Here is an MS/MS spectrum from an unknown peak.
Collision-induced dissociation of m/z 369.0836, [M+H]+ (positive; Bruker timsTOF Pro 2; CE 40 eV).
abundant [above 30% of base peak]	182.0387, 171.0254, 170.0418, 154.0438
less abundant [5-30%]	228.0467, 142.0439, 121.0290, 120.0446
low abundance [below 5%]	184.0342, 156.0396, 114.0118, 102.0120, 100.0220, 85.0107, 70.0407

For [M+H]+ the neutral molecule weighs 369.0836 - 1.0073 = 368.0763.
My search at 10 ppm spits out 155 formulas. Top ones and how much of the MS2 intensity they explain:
C18H16N4OS2 -0.6 ppm, 100%
C10H9F5N8O2 -1.5 ppm, 100%
C15H14F2N4O3S +2.3 ppm, 100%
C20H11F3N2O2 -2.6 ppm, 100%
C15H14F2N4O3S or C18H16N4OS2? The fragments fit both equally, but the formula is C15H14F2N4O3S (+2.3 ppm, RDBE 10).
Working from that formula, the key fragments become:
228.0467 C10H8F2NO3+, loss of C5H7N3S
182.0387 C7H8N3OS+, loss of C8H7F2NO2
171.0254 C8H5F2O2+, loss of C7H10N4OS
170.0418 C8H6F2NO+, loss of C7H9N3O2S
154.0438 C6H8N3S+, loss of C9H7F2NO3
120.0446 C7H6NO+, loss of C8H9F2N3O2S
Fragmentation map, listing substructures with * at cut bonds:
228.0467 *CC(=O)NC(=O)c1ccc(OC(F)F)cc1
182.0387 *C(=O)CSc1nncn1C1CC1
171.0254 *C(=O)c1ccc(OC(F)F)cc1
154.0438 *CSc1nncn1C1CC1
Pretty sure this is N-{2-[(4-cyclopropyl-4H-1,2,4-triazol-3-yl)sulfanyl]acetyl}-4-(difluoromethoxy)benzamide, C15H14F2N4O3S, SMILES O=C(CSc1nncn1C1CC1)NC(=O)c1ccc(OC(F)F)cc1.
